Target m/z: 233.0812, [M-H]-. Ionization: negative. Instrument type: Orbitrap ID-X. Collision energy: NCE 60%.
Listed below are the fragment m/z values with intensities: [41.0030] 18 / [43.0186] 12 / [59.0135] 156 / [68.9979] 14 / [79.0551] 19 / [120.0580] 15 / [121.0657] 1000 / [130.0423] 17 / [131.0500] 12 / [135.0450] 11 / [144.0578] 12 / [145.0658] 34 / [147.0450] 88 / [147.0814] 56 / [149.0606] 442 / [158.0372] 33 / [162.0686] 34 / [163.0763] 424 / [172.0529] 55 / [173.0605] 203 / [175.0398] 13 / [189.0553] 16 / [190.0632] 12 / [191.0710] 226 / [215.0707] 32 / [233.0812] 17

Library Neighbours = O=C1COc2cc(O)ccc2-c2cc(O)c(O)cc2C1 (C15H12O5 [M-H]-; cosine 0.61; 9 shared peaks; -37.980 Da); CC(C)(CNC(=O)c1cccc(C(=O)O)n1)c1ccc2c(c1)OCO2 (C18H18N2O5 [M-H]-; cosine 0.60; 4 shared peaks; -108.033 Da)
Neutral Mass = 234.0892
Formula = C13H14O4
Fragments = 163.0763 C10H11O2-; 149.0606 C9H9O2-; 121.0657 C8H9O-
Class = Benzenoids / Tetralins
Smiles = C(C)(=O)c1c(O)cc2c(c1C)C(=O)CC(O)C2
Name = GTRI-02
Reported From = Streptomyces coelicolor, Streptomyces albidoflavus, Streptomyces violaceoruber
